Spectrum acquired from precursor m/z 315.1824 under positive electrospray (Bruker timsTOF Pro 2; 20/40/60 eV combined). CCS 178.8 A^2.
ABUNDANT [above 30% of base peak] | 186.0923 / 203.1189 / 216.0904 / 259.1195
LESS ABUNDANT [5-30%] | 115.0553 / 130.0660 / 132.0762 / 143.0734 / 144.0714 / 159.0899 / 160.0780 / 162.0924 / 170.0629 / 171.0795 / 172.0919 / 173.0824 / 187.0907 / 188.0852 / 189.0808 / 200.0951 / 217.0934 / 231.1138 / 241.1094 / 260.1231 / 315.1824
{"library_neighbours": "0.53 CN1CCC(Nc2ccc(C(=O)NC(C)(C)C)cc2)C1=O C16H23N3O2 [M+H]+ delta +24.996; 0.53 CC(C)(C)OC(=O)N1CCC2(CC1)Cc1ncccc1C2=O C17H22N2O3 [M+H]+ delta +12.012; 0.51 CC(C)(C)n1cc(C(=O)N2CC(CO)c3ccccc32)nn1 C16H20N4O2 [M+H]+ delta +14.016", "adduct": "[M+H]+", "formula": "C17H22N4O2", "smiles": "COc1ccc2c(c1NC(=O)c1cn(C(C)(C)C)nn1)CCC2", "name": "1-tert-butyl-N-(5-methoxy-2,3-dihydro-1H-inden-4-yl)-1H-1,2,3-triazole-4-carboxamide"}
